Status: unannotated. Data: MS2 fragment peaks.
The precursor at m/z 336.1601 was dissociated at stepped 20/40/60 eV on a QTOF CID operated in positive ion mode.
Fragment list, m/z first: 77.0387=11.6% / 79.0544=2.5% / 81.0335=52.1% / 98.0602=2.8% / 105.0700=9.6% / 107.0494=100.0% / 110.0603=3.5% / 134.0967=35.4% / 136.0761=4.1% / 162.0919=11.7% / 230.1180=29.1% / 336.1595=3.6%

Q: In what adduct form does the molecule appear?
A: [M+H]+
Q: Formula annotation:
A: C21H21NO3
Q: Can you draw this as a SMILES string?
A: Cc1ccc(CC(=O)N(Cc2ccc(O)cc2)Cc2ccco2)cc1
